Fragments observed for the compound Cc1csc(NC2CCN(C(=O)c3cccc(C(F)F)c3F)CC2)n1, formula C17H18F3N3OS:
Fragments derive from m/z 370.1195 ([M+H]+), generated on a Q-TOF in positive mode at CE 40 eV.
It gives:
mz <- c(115.033, 145.027, 173.022, 202.049, 256.095)
ab <- c(0.06, 0.03, 1.00, 0.02, 0.06)
annotation <- c(NA, "C7H4F3+", "C8H4F3O+", NA, "C13H13F3NO+")
Collision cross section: 175.3
